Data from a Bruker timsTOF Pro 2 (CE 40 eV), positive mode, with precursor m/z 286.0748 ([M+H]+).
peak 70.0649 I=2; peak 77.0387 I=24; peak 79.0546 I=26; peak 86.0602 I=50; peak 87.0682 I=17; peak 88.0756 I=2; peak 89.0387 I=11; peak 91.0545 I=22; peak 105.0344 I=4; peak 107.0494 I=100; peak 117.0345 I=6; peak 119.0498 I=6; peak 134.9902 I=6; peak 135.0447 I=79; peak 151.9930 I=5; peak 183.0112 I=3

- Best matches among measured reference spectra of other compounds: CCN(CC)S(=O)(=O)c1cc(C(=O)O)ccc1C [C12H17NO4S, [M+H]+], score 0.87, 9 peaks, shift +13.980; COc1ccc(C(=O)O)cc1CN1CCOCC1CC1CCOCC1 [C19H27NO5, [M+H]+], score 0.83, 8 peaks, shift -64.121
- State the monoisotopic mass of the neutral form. 285.0671
- Formulas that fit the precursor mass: C12H15NO5S (+1.5 ppm), C14H17Cl2NO (-4.2 ppm), C7H16ClN5O3S (+4.5 ppm), C18H8FN3 (-9.5 ppm); 35 CHNOPSFCl formulas within 10 ppm
- Molecular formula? C12H15NO5S
- Which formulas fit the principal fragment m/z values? 135.0447 C8H7O2+, 107.0494 C7H7O+, 91.0545 C7H7+, 89.0387 C7H5+, 87.0682 C4H9NO+, 86.0602 C4H8NO+, 79.0546 C6H7+, 77.0387 C6H5+
- Which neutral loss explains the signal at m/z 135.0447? C4H9NO3S
- Unsaturation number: 6
- Canonical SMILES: c1cc(C)c(S(=O)(=O)N2CCOCC2)cc1C(=O)O
